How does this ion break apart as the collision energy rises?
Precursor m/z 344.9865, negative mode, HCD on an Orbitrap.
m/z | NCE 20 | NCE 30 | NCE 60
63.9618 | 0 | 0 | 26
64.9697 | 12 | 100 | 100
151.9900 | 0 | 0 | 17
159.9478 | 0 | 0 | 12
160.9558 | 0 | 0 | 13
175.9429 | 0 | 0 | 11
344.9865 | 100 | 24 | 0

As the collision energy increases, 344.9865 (C13H11Cl2N2O3S-) gives way to 64.9697 (HO2S-) as the dominant ion.
{"adduct": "[M-H]-", "formula": "C13H12Cl2N2O3S", "smiles": "COc1c(S(=O)(=O)NCc2cccnc2)ccc(Cl)c1Cl"}
